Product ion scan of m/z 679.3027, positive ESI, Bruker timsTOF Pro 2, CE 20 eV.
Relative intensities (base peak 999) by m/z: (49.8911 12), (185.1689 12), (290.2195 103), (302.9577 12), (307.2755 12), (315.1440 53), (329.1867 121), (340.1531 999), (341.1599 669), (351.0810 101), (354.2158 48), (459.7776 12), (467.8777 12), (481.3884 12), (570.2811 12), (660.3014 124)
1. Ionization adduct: [2M+H]+
2. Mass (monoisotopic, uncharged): 339.1471
3. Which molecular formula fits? C20H21NO4
